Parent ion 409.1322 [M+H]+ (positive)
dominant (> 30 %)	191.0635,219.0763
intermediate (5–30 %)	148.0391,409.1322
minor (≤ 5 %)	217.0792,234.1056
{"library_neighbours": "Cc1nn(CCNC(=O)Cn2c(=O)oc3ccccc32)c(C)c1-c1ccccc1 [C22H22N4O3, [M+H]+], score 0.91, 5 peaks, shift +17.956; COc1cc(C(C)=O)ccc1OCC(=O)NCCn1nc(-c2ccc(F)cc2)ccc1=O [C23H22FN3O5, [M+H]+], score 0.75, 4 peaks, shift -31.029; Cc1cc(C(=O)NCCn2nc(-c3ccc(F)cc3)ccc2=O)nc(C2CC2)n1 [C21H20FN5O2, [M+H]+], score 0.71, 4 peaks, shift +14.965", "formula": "C21H20N4O3S", "groups": "amide, benzene ring, thiophene, pyrazole", "smiles": "O=C(Cn1c(=O)oc2ccccc21)NCCn1nc(-c2cccs2)cc1C1CC1", "instrument": "Orbitrap ID-X", "collision_energy": "30% (normalized)"}
